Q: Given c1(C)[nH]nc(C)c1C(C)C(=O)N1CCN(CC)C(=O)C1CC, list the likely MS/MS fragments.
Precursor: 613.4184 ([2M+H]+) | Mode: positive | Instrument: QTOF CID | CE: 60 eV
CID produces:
m=100.076 i=5 C5H10NO+ | m=123.093 i=100 C7H11N2+ | m=151.087 i=5 C8H11N2O+ | m=157.134 i=9 C8H17N2O+ | m=194.128 i=2 C10H16N3O+ | m=222.161 i=39 C12H20N3O+ | m=307.214 i=26 C16H27N4O2+
Ion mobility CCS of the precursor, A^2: 236.9
